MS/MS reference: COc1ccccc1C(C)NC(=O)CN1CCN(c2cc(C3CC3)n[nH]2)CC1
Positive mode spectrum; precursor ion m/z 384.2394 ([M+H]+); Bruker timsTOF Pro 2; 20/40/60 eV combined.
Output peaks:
strong [30-100%] at m/z 135.081, 205.146, 384.240.
medium [5-30%] at m/z 103.055, 105.070, 162.103, 190.122, 250.167.
Ion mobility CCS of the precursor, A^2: 207.8
